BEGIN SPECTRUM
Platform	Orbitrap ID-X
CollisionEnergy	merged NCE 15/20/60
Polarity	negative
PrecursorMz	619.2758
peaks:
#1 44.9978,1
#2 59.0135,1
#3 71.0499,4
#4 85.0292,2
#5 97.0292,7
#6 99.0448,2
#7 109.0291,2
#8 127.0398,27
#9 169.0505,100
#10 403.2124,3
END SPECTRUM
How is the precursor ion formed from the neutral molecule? [M+HCOO]-. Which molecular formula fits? C31H42O10. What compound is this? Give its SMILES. CC(=O)OC1CC(C)OC2OC3CC4CCC5C(CCC6(C)C(C7=CC(=O)OC7)CCC56O)C4(C=O)CC3OC12O. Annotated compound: Asclepin.
